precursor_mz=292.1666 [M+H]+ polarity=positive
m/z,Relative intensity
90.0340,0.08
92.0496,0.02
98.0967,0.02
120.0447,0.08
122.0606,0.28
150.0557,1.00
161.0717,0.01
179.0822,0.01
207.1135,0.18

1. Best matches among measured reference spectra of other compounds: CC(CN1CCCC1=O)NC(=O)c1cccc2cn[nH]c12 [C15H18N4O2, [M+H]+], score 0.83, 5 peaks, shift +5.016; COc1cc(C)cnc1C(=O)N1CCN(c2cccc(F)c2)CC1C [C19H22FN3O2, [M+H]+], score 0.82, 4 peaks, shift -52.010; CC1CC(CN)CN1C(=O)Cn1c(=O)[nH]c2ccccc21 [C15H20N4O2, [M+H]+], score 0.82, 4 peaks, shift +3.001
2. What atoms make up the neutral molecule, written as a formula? C15H21N3O3
3. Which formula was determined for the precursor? C15H22N3O3+
4. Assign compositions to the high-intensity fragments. 207.1135 C11H15N2O2+, 150.0557 C8H8NO2+, 122.0606 C7H8NO+
5. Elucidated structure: CCC1C(=O)NCCCN1C(=O)c1cncc(COC)c1
6. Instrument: Bruker timsTOF Pro 2
7. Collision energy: 40 eV
8. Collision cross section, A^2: 169.9
